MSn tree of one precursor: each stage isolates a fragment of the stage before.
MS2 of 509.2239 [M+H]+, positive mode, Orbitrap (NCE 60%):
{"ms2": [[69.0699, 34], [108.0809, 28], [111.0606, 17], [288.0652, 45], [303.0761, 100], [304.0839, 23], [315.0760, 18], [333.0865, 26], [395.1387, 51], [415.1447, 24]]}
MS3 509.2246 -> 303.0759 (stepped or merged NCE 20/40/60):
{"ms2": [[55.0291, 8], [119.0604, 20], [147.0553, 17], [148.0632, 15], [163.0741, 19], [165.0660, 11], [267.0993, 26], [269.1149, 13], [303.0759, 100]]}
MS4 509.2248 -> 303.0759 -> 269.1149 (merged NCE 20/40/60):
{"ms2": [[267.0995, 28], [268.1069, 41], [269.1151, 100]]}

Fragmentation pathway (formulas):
C24H32ClF2N6O2+ -(C11H20F2O)-> C13H12ClN6O+
{"formula": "C24H31ClF2N6O2", "smiles": "CC1CN(c2ncc(Cl)c(Nc3ccc4c(c3)n(CCC(C)(C)O)c(=O)n4C)n2)CC(C)C1(F)F"}
